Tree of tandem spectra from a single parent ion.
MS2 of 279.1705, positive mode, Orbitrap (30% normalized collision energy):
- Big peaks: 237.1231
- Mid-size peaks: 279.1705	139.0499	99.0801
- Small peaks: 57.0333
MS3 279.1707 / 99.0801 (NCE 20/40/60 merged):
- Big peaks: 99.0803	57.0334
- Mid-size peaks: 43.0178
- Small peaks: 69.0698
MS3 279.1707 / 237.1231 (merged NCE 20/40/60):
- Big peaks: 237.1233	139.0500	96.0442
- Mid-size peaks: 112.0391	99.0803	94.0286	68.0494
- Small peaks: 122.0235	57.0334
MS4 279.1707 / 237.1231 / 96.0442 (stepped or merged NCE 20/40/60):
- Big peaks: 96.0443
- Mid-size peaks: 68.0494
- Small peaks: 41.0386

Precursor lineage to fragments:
C15H23N2O3+, minus C9H12N2O2 gives C6H11O+
C15H23N2O3+, minus C3H6 gives C12H17N2O3+, minus C7H11NO2 gives C5H6NO+
Adduct	[M+H]+
Formula	C15H22N2O3
Smiles	CC(C)Oc1cncc(C(=O)NC2(C)CCCOC2)c1
